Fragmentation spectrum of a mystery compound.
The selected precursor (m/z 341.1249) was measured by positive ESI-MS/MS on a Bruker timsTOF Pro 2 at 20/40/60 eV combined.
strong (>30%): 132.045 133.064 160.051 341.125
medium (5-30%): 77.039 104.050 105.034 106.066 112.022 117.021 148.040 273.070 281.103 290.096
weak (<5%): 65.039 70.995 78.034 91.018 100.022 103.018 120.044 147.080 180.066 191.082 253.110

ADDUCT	[M+H]+
DIAGNOSTIC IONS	105.034 = benzoyl, 77.039 = phenyl
FORMULA	C17H16N4O4
SMILES	c1cc(C(=O)Nc2ccc(OCC(=O)OC)cc2)cc2nnn(C)c12
